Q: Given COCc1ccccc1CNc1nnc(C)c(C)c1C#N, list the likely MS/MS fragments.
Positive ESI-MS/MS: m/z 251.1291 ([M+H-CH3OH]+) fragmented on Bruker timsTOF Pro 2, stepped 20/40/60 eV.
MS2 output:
77.0390 : 19 / 91.0548 : 7 / 103.0548 : 33 / 105.0452 : 6 / 116.0502 : 2 / 118.0657 : 3 / 132.0562 : 13 / 134.0723 : 2 / 159.0669 : 5 / 192.0686 : 2 / 194.0743 : 2 / 234.1034 : 3 / 235.0994 : 6 / 249.1139 : 4 / 251.1295 : 100
CCS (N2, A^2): 156.6
